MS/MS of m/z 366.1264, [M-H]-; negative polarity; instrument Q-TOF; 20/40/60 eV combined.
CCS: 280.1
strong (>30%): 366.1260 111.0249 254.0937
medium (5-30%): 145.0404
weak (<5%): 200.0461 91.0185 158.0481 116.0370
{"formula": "C20H18FN3O3", "smiles": "O=C(c1n[nH]c2ccccc2c1=O)N1CCC(Oc2ccc(F)cc2)CC1"}
